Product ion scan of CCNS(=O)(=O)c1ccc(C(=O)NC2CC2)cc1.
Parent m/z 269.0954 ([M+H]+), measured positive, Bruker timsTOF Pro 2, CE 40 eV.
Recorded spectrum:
ABUNDANT, 30-100%:
77.0383,120.0825,121.0311,148.0736,148.0777
LESS ABUNDANT, 5-30%:
91.0561,92.0183,92.0523,93.0350,93.0569,93.0683,105.0329,105.0370,120.0791,133.0573,136.0757
